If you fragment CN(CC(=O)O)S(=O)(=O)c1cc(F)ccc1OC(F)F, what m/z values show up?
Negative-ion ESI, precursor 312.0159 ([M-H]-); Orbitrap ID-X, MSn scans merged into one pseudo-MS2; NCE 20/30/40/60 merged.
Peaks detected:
[
111.0251=100% "C6H4FO-"
224.9832=32%
91.0190=20% "C6H3O-"
41.0031=15% "C2HO-"
161.0215=15% "C7H4F3O-"
86.0243=9% "C3H4NO2-"
154.0673=8%
312.0154=7% "C10H9F3NO5S-"
63.0240=6%
124.0329=6% "C7H5FO-"
204.0133=5% "C7H7FNO3S-"
49.0082=5%
174.9865=3% "C6H4FO3S-"
64.9698=2% "HO2S-"
]
